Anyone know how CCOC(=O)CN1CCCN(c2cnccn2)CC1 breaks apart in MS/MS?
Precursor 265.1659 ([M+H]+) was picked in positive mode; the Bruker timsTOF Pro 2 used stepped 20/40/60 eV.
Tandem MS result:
mass/charge:
136.087 265.166 108.056 144.102 79.029 148.087 122.072 142.087
Height:
1.00 0.78 0.65 0.34 0.26 0.20 0.14 0.12
assignment:
[C7H10N3+] [C13H21N4O2+] [C5H6N3+] [C7H14NO2+] [C4H3N2+] [C8H10N3+] [C6H8N3+] [C7H12NO2+]
CCS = 158.7
